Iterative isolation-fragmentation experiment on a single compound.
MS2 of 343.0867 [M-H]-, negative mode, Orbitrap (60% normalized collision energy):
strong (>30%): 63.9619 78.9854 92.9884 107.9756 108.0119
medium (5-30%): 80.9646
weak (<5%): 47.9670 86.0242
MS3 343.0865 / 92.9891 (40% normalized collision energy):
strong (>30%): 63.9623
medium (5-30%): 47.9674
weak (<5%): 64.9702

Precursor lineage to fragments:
C16H15N4O3S-, minus C15H12N3O gives CH3NO2S-
Formula: C16H16N4O3S
Smiles: CNS(=O)(=O)CC(=O)Nc1ccc(-n2ncc3ccccc32)cc1
